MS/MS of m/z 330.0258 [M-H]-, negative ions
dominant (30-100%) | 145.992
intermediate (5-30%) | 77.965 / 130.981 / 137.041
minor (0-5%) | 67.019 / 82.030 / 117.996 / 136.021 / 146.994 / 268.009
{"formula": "C13H11F2NO5S", "precursor_ion": "C13H10F2NO5S-", "groups": "carboxylic acid, sulfonamide, benzene ring, furan, aryl fluoride", "smiles": "c1(F)ccc(C(CC(=O)O)NS(=O)(=O)c2ccoc2)c(F)c1", "name": "(3S)-3-(2,4-difluorophenyl)-3-(furan-3-sulfonamido)propanoic acid", "instrument": "Bruker timsTOF Pro 2", "collision_energy": "40 eV", "ccs": "164.4"}
